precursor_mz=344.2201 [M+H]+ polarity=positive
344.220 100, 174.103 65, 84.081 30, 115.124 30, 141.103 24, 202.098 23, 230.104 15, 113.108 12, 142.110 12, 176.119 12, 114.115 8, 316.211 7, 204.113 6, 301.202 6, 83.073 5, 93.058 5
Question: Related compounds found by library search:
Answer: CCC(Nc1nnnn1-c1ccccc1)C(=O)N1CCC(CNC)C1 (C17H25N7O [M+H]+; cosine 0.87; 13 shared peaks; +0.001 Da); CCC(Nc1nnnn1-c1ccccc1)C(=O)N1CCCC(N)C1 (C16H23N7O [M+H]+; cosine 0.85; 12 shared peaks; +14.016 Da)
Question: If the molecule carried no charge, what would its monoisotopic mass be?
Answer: 343.2121
Question: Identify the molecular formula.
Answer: C17H25N7O
Question: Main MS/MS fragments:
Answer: 141.103 C7H13N2O+; 115.124 C6H15N2+; 84.081 C5H10N+
Question: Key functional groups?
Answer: amide; secondary amine; benzene ring; piperidine
Question: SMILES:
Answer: CCC(Nc1nnnn1-c1ccccc1)C(=O)N1CCCC(NC)C1
Question: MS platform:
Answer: Bruker timsTOF Pro 2
Question: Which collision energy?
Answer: 20 eV
Question: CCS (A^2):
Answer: 181.0
